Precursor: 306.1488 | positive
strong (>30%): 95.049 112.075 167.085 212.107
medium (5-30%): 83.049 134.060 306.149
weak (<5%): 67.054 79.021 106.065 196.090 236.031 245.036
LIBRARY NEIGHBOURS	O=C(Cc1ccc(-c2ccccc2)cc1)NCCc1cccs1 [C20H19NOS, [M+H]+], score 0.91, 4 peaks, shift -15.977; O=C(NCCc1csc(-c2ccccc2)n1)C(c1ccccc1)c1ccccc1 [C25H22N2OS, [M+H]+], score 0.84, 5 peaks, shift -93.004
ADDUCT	[M+H]+
NEUTRAL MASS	305.1416
FORMULA	C20H19NO2
FRAGMENTS	212.107 C14H14NO+; 167.085 C13H11+; 134.060 C8H8NO+; 112.075 C6H10NO+; 95.049 C6H7O+
RDBE	12
GROUPS	amide; benzene ring; furan
SMILES	O=C(NCCc1ccoc1)C(c1ccccc1)c1ccccc1
INSTRUMENT	Orbitrap ID-X
COLLISION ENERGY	NCE 20%
